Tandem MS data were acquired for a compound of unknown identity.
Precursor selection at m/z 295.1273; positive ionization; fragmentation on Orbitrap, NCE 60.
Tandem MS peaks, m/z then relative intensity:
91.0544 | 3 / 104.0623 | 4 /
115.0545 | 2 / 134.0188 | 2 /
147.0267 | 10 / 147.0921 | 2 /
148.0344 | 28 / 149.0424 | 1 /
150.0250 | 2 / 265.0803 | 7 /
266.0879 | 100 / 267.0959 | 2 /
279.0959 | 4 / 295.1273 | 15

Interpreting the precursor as [M+H]+ gives M = 295.1273 - 1.0073, i.e. 294.1200 Da.
Taking C18H18N2S from the 14 candidates at 5 ppm (+3.2 ppm error, RDBE 11).
Annotated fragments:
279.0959 C17H15N2S+, loss of CH4
266.0879 C16H14N2S+, loss of C2H5
265.0803 C16H13N2S+, loss of C2H6
104.0623 C8H8+, loss of C10H11N2S
Solution: Fatostatin (C18H18N2S), SMILES CCCc1cc(-c2nc(-c3ccc(C)cc3)cs2)ccn1.
